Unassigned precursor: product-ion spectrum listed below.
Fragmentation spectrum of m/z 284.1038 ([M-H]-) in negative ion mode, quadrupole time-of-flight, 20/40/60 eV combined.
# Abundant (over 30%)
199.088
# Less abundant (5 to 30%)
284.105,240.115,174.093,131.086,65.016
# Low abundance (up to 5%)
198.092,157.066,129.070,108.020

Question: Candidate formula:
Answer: C15H15N3O3
Question: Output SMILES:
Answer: Cc1cccc(C2CC2C(=O)Nc2cc(C(=O)O)[nH]n2)c1
